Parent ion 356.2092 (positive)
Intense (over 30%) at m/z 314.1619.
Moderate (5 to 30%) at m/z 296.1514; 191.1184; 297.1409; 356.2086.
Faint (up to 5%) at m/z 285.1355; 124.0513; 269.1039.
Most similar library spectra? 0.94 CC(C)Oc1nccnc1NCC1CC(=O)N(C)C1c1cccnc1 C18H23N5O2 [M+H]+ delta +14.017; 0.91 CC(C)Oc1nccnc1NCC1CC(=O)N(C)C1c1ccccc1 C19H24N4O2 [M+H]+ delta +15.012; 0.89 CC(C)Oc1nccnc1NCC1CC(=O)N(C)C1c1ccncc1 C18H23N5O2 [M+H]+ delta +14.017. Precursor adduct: [M+H]+. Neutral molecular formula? C19H25N5O2. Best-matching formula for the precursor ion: C19H26N5O2+. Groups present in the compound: lactam; pyridine. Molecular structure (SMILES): CCN1C(=O)CC(CNc2nccnc2OC(C)C)C1c1cccnc1. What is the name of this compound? (4S,5R)-1-ethyl-4-({[3-(propan-2-yloxy)pyrazin-2-yl]amino}methyl)-5-(pyridin-3-yl)pyrrolidin-2-one. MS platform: Bruker timsTOF Pro 2. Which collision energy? 20 eV. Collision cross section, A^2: 190.1.
